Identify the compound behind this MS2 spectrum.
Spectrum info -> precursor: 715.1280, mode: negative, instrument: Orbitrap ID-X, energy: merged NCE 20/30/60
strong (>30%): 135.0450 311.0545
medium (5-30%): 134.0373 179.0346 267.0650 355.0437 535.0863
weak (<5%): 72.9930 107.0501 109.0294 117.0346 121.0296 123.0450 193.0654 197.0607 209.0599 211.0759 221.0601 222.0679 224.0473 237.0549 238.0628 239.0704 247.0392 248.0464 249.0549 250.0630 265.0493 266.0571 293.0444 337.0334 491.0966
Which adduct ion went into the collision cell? [M-H]-. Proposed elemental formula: C36H28O16. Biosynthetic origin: Shikimates and Phenylpropanoids; Lignans; Neolignans. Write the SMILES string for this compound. O=C(C=Cc1cc(O)c2oc(-c3ccc(O)c(O)c3)c(C(=O)OC(Cc3ccc(O)c(O)c3)C(=O)O)c2c1)OC(Cc1ccc(O)c(O)c1)C(=O)O. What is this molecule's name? Schizotenuin A. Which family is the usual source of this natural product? Lamiaceae.
